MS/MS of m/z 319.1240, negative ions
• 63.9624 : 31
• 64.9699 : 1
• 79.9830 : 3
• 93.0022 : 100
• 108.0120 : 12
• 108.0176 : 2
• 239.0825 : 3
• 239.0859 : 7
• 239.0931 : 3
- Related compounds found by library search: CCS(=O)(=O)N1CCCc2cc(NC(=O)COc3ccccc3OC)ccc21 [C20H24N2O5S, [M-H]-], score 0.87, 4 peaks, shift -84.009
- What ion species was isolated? [M-H]-
- Formula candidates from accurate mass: C15H20N4O2S (+1.8 ppm), C10H21ClN8S (+4.5 ppm), C8H20F3N6O2P (-7.7 ppm); 47 CHNOPSFCl formulas within 10 ppm
- Best-fit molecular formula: C15H20N4O2S
- Assign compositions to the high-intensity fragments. 239.0859 C11H15N2O2S-, 108.0120 C2H6NO2S-, 93.0022 C2H5O2S-, 63.9624 O2S-
- Identify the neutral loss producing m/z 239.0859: C4H4N2
- Unsaturation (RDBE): 8
- SMILES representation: CCS(=O)(=O)N1CCc2c(cccc2NCc2ncc[nH]2)C1
- Name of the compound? 2-(ethanesulfonyl)-N-[(1H-imidazol-2-yl)methyl]-1,2,3,4-tetrahydroisoquinolin-5-amine
- Which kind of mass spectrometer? Bruker timsTOF Pro 2
- Which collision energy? 40 eV
- CCS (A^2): 179.6
